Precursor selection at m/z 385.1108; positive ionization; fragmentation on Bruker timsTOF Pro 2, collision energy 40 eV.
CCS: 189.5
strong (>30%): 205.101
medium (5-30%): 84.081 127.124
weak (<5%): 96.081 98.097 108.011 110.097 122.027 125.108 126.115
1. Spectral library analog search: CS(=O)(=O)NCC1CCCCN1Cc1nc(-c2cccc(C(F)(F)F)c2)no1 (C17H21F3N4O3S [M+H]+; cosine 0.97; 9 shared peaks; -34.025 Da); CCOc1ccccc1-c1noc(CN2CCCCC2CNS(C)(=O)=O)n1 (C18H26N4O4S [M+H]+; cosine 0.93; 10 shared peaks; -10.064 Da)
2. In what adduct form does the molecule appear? [M+H]+
3. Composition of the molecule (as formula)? C16H21ClN4O3S
4. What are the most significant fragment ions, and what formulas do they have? 127.124 C7H15N2+; 98.097 C6H12N+; 84.081 C5H10N+
5. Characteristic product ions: 84.081 = tetrahydropyridinium (piperidine type)
6. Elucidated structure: CS(=O)(=O)NCC1CCCCN1Cc1nc(-c2ccc(Cl)cc2)no1
7. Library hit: N-[(1-{[3-(4-chlorophenyl)-1,2,4-oxadiazol-5-yl]methyl}piperidin-2-yl)methyl]methanesulfonamide
